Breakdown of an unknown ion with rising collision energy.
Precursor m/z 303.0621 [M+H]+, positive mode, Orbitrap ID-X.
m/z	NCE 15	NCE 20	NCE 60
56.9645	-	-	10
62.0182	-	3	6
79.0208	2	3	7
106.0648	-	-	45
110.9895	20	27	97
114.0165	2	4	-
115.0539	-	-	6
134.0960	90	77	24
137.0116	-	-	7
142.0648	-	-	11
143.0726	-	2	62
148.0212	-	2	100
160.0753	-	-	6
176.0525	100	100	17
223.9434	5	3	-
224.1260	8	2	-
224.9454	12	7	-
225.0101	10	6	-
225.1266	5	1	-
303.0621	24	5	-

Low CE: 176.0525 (C10H10NS+) most intense. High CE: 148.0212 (C8H6NS+) most intense.
FORMULA: C15H14N2OS2
NAME: N-(3,4-dihydro-1(2H)-quinolinylcarbothioyl)-2-thiophenecarboxamide
SMILES: S=C(NC(=O)c1cccs1)N1CCCc2ccccc21
